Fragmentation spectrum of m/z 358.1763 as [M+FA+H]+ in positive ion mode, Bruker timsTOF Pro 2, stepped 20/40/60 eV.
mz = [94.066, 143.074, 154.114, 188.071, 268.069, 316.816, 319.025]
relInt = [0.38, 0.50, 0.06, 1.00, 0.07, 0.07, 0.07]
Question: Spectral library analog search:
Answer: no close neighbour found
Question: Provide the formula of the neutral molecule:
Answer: C18H21N3O2
Question: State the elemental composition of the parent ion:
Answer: C19H24N3O4+
Question: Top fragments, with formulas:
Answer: 188.071 C11H10NO2+; 143.074 C10H9N+; 94.066 C6H8N+
Question: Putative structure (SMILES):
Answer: c1(C2CCCN(C(=O)c3ccccc3OC3CC3)C2)ncc[nH]1
Question: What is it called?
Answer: 1-(2-cyclopropoxybenzoyl)-3-(1H-imidazol-2-yl)piperidine
